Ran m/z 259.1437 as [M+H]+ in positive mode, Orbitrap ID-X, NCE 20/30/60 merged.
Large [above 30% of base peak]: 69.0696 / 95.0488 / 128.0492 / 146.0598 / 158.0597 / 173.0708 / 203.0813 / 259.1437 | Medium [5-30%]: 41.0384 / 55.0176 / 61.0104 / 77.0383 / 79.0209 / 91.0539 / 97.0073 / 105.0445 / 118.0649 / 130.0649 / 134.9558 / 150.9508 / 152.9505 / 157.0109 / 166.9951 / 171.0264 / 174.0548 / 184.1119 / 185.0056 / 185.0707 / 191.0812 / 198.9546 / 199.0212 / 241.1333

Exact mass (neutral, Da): 258.1368. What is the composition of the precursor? C15H19N2O2+. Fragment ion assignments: 203.0813 C11H11N2O2+, 173.0708 C10H9N2O+, 146.0598 C9H8NO+, 128.0492 C9H6N+, 95.0488 C6H7O+. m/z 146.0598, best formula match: C9H8NO+. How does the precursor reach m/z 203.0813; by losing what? C4H8. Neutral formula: C15H18N2O2. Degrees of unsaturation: 8. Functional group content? amide, benzene ring. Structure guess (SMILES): C=C(C)CCNC(=O)C1CC(c2ccccc2)=NO1.
